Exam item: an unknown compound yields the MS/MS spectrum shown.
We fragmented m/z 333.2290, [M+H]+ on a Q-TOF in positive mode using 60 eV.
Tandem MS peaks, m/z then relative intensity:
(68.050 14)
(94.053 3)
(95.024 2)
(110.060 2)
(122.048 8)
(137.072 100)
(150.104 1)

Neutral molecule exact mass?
332.2212
Which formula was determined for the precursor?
C18H29N4O2+
Q: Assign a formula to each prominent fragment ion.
137.072 C7H9N2O+, 122.048 C6H6N2O+, 68.050 C4H6N+
What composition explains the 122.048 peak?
C6H6N2O+
Loss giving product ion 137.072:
C11H20N2O
Which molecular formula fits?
C18H28N4O2
Unsaturation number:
7
Structural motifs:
amide; pyrazole
Enter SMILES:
Cc1noc(C)c1CN(C)C(=O)c1cc(C(C)C)n(C(C)(C)C)n1
Record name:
1-tert-butyl-N-[(3,5-dimethyl-1,2-oxazol-4-yl)methyl]-N-methyl-5-(propan-2-yl)-1H-pyrazole-3-carboxamide
